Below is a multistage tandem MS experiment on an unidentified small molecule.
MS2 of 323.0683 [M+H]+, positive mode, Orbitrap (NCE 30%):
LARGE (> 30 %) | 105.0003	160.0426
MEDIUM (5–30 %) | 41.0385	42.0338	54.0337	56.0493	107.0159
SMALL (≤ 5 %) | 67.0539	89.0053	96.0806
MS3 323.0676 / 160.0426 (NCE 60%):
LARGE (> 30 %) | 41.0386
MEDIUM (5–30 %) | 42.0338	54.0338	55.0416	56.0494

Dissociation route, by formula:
C12H14F3N2O3S+, minus C6H4F3NO gives C6H10NO2S+
Formula: C12H13F3N2O3S
Smiles: O=S(=O)(C1CC1)N1CC(Oc2ccnc(C(F)(F)F)c2)C1
